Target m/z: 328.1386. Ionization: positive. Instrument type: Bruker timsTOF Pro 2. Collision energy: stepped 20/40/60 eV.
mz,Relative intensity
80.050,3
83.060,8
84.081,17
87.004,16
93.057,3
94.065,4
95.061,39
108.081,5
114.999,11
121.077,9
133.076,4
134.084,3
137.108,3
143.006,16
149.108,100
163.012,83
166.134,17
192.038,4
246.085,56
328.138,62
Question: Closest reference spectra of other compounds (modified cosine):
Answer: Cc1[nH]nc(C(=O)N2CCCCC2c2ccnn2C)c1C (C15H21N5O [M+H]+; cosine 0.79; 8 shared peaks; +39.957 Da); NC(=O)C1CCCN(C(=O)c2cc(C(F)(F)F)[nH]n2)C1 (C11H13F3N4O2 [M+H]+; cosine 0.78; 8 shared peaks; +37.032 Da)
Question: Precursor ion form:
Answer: [M+H]+
Question: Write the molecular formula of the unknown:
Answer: C14H16F3N5O
Question: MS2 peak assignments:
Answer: 246.085 C10H11F3N3O+, 166.134 C9H16N3+, 163.012 C5H2F3N2O+, 149.108 C9H13N2+, 95.061 C5H7N2+
Question: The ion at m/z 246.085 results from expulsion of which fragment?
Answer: C4H6N2
Question: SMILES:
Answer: Cn1cc(C2CCCCN2C(=O)c2cc(C(F)(F)F)n[nH]2)cn1
